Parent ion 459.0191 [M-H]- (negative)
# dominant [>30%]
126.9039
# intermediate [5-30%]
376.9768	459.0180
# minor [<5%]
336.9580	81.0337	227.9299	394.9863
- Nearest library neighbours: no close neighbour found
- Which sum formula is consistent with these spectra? C20H17IN2O3
- what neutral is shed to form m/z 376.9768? C5H6O
- Diagnostic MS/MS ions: 126.9039 = iodide
- Structural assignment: Ic1ccc2c(c1)C(=O)N(c1ccc(OC)cc1)C(c1ccc(C)o1)N2
- MS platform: Orbitrap ID-X
- Collision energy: merged NCE 20/30/60
